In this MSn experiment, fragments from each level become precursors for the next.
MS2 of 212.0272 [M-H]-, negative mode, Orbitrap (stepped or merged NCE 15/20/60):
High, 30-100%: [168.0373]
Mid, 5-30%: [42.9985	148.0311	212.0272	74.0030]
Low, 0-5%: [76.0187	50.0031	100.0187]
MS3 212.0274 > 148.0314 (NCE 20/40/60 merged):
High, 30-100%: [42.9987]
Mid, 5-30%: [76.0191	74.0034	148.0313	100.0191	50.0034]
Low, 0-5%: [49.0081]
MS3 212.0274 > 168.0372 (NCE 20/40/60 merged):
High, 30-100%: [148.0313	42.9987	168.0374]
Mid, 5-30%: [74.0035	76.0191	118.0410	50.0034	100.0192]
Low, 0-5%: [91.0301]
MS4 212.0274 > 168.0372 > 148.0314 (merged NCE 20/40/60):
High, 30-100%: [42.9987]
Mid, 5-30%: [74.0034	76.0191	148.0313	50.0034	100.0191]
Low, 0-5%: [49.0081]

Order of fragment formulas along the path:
C8H4F2N3O2- -(CHFO2)-> C7H3FN3-
C8H4F2N3O2- -(CO2)-> C7H4F2N3- -(FH)-> C7H3FN3-
Composition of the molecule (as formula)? C8H5F2N3O2
In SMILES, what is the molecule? O=C(O)c1ccc2nnc(C(F)F)n2c1
Name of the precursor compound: 3-(difluoromethyl)-[1,2,4]triazolo[4,3-a]pyridine-6-carboxylic acid
